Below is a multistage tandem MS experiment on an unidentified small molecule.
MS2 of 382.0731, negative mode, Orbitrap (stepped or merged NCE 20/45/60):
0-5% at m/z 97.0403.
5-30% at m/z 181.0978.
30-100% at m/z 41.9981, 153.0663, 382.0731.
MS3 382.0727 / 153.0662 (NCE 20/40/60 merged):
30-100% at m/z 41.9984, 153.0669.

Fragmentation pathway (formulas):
C17H18Cl2N3O3-, minus C10H9Cl2NO gives C7H9N2O2-
adduct	[M-H]-
formula	C17H19Cl2N3O3
smiles	CC(C(=O)NCc1ccc(Cl)cc1Cl)N1C(=O)NC2(CCCC2)C1=O
